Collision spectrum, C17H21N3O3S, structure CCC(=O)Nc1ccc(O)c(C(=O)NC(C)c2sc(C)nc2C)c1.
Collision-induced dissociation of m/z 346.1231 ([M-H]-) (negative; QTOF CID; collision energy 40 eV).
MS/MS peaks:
over 30%: m/z 164.0716 [C9H10NO2-],190.0511 [C10H8NO3-]
5 to 30%: m/z 189.0696,107.0391 [C6H5NO-],346.1267,233.0937 [C12H13N2O3-]
up to 5%: m/z 207.0760 [C10H11N2O3-]
Ion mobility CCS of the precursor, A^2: 196.9
